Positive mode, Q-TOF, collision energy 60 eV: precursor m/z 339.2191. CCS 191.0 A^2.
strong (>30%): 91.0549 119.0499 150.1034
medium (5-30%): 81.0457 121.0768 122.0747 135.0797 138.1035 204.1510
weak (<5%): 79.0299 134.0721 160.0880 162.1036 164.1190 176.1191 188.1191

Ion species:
[M+H]+
Proposed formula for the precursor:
C20H27N4O+
Propose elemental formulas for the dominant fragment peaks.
204.1510 C12H18N3+, 164.1190 C9H14N3+, 150.1034 C8H12N3+, 138.1035 C7H12N3+, 121.0768 C7H9N2+, 119.0499 C8H7O+, 91.0549 C7H7+, 81.0457 C4H5N2+
Loss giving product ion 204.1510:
C8H9NO
Write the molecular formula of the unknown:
C20H26N4O
Hydrogen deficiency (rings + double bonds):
10
Q: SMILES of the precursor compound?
c1ccc(C)c(C(=O)NC2CCN(c3ccnc(C(C)C)n3)CC2)c1
